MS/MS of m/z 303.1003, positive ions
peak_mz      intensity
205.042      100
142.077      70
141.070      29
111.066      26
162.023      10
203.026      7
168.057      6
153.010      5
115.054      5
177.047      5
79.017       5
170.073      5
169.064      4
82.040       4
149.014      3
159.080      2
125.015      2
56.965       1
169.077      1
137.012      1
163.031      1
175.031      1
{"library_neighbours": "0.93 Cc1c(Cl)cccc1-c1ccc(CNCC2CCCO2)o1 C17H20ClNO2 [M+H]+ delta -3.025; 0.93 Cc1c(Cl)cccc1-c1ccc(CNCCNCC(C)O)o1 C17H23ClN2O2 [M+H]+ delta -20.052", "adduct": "[M+H]+", "formula": "C15H15ClN4O", "smiles": "c1(Cl)cccc(-c2ccc(CNc3n[nH]c(C)n3)o2)c1C", "instrument": "Orbitrap ID-X", "collision_energy": "NCE 60"}
